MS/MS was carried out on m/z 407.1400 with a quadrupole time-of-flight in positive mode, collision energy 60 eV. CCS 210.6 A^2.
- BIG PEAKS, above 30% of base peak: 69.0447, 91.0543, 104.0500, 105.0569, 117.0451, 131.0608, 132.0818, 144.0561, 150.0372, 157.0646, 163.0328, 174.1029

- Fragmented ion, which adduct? [M+H]+
- What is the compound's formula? C19H18N8OS
- What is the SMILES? Cc1ccc(-n2c(C)nnc2SCC(=O)Nc2ccc(-n3cnnn3)cc2)cc1
